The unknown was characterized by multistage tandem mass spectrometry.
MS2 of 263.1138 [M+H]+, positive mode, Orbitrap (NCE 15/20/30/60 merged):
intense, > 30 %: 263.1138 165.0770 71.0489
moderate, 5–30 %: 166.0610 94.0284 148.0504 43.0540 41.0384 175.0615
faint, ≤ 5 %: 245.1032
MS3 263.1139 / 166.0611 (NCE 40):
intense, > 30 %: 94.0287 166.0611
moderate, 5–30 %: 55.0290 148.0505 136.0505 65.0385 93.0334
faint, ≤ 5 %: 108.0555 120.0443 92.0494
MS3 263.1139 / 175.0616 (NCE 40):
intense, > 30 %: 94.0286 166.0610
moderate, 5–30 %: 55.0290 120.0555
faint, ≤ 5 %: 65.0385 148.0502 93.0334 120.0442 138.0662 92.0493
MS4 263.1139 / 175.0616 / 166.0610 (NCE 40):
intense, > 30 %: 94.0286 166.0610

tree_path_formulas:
C12H15N4O3+, minus C5H7NO gives C7H8N3O2+
C12H15N4O3+, minus C4H8O2 gives C8H7N4O+
1. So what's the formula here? C12H14N4O3
2. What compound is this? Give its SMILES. O=C(NCc1nc(-c2ccco2)n[nH]1)C1CCCO1
